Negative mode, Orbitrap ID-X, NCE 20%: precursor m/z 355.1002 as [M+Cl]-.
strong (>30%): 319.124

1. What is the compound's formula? C15H20N4O2S
2. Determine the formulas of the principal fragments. 319.124 C15H19N4O2S-
3. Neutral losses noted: ClH (hydrogen chloride) to 319.124
4. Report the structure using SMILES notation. Cc1nn(C)cc1S(=O)(=O)NCC1Cc2ccccc2CN1
